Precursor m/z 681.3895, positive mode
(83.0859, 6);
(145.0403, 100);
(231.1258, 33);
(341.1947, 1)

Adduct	[2M+H]+
Neutral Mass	340.1899
Formula	C19H24N4O2
Fragments	231.1258 C12H15N4O+, 145.0403 C8H5N2O+, 83.0859 C6H11+
Rdbe	10
Smiles	O=C(c1ccc2[nH]cnc2c1)N1CCN(C(=O)C2CCCCC2)CC1
Name	5-(4-cyclohexanecarbonylpiperazine-1-carbonyl)-1H-1,3-benzodiazole
Instrument	Bruker timsTOF Pro 2
Collision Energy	60 eV
Ccs	264.4
